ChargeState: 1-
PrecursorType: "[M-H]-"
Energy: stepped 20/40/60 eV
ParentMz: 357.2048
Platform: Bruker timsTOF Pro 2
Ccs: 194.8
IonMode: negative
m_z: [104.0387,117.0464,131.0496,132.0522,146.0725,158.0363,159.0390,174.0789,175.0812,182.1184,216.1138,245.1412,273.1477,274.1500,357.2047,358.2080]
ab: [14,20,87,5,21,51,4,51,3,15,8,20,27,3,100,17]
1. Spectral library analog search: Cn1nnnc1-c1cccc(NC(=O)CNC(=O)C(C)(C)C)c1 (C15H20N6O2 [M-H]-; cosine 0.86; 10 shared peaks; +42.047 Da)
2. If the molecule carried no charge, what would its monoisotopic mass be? 358.2117
3. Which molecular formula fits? C18H26N6O2
4. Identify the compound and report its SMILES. CC(C)CC(=O)NC(C(=O)Nc1cccc(-c2nnnn2C)c1)C(C)C
